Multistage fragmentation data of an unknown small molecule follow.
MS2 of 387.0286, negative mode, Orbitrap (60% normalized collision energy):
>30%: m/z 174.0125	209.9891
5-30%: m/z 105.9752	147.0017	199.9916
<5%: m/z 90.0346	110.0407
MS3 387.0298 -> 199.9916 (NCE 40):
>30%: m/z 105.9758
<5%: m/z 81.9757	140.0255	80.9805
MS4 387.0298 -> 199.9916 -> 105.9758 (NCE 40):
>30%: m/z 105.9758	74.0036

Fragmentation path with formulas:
C15H11ClF3N4OS- -(C6H9ClF3N)-> C9H2N3OS-
1. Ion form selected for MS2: [M-H]-
2. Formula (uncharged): C15H12ClF3N4OS
3. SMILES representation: O=C(Nc1cnc(-c2ccc(Cl)s2)nc1)N1CC2CC2(C(F)(F)F)C1
